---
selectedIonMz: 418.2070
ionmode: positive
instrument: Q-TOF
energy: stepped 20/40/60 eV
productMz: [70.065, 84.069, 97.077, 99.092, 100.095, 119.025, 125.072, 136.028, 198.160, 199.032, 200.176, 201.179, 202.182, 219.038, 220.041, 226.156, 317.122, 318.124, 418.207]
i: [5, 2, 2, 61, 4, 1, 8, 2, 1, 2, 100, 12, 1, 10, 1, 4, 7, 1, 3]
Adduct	[M+H]+
Formula	C18H26F3N5O3
Smiles	CCC(C)NC(=O)CN1CCN(C(=O)Nc2ccc(OCC(F)(F)F)nc2)CC1
